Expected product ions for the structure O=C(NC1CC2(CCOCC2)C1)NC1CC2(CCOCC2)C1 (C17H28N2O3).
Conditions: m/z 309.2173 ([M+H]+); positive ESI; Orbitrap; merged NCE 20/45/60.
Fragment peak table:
Strong (over 30%): 81.0694,309.2170
Medium (5 to 30%): 79.0538,107.0851
